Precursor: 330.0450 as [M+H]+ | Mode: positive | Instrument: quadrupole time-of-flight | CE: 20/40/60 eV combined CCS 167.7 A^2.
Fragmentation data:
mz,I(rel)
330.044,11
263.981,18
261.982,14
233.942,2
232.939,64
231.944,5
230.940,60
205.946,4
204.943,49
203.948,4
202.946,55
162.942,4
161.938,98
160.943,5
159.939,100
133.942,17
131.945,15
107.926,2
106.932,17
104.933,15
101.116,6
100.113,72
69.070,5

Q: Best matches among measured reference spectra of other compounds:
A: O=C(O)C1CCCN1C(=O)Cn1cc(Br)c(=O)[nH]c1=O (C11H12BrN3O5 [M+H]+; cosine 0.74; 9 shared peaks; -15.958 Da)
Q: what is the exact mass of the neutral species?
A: 329.0375
Q: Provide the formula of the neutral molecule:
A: C12H16BrN3O3
Q: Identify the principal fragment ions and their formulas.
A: 261.982 C7H9BrN3O3+, 230.940 C6H4BrN2O3+, 202.946 C5H4BrN2O2+, 100.113 C6H14N+, 69.070 C5H9+
Q: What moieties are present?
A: amide; pyrimidine; aryl bromide
Q: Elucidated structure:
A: c1(=O)[nH]c(=O)n(CC(=O)N(C)C2CCCC2)cc1Br
